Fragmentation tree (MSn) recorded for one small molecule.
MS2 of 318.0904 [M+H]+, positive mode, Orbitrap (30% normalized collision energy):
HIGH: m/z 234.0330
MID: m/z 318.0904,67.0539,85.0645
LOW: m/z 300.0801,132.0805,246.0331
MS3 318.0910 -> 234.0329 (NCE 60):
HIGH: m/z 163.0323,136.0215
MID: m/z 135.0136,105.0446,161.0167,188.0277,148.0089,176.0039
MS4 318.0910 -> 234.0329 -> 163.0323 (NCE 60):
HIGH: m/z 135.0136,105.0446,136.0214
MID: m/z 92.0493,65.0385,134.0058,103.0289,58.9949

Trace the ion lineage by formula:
C15H16N3O3S+ -(C5H8O)-> C10H8N3O2S+
formula: C15H15N3O3S
smiles: Cn1c(=O)n(CC2CCCO2)c(=O)c2c3cccnc3sc21
